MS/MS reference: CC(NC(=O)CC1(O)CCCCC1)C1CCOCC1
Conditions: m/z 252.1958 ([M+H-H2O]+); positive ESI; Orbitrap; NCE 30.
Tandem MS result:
* 43.0180;4 = C2H3O+
* 44.0496;4 = C2H6N+
* 55.0544;8 = C4H7+
* 58.0652;7 = C3H8N+
* 67.0544;5 = C5H7+
* 69.0700;17 = C5H9+
* 71.0492;6 = C4H7O+
* 81.0700;19 = C6H9+
* 95.0858;100 = C7H11+
* 97.1014;21 = C7H13+
* 113.0964;79 = C7H13O+
* 123.0808;6 = C8H11O+
* 130.1231;50 = C7H16NO+
* 140.1076;10 = C8H14NO+
* 252.1973;12 = C15H26NO2+
